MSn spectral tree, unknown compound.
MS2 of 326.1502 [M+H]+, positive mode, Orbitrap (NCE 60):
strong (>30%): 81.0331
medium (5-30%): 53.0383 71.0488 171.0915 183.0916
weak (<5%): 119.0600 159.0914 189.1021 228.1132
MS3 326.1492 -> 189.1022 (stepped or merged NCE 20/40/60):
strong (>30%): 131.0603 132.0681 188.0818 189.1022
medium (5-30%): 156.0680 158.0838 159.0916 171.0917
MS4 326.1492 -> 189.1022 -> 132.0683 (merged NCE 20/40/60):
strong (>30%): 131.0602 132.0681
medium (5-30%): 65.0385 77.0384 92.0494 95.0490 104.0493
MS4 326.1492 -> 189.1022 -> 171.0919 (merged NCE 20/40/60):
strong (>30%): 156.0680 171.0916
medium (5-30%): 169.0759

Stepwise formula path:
C18H20N3O3+ -(C7H7NO2)-> C11H13N2O+ -(C3H5O)-> C8H8N2+
C18H20N3O3+ -(C7H7NO2)-> C11H13N2O+ -(H2O)-> C11H11N2+
Question: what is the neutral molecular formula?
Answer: C18H19N3O3
Question: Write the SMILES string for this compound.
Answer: O=C(Cn1c(C2CCCO2)nc2ccccc21)NCc1ccco1
